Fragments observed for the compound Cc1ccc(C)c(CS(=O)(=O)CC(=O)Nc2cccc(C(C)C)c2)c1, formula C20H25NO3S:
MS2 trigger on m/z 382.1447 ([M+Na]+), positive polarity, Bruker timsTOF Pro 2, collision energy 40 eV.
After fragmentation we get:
large, > 30 %: 119.0862 [C9H11+] | medium, 5–30 %: 91.0550 [C7H7+], 198.0906
